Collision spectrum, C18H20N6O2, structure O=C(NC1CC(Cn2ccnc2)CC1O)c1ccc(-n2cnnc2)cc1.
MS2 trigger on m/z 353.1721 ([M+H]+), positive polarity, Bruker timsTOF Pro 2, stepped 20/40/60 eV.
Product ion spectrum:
HIGH [> 30 %]: 353.1728 172.0510
MID [5–30 %]: 145.0400 117.0452 90.0342 285.1345 189.0773 69.0450 97.0651 79.0547 326.1618
LOW [≤ 5 %]: 77.0390 267.1240 96.0813
